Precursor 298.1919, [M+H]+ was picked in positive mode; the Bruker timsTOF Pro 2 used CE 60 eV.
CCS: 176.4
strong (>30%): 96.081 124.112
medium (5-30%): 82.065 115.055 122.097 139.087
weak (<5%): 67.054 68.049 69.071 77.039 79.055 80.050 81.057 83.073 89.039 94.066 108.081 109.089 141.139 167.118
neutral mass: 297.1841
formula: C18H23N3O
fragments: 139.087 C7H11N2O+; 124.112 C8H14N+; 122.097 C8H12N+; 115.055 C9H7+; 96.081 C6H10N+
smiles: C1CCN2CCC(NC(=O)NCC#Cc3ccccc3)C2C1
